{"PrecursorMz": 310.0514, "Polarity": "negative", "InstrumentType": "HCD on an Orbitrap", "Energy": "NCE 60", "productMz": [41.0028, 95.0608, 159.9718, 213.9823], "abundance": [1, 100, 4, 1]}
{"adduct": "[M-H]-", "formula": "C14H15Cl2N3O", "fragments": "95.0608 C5H7N2-", "smiles": "Cc1cc(C)n(CCC(=O)Nc2cc(Cl)cc(Cl)c2)n1"}
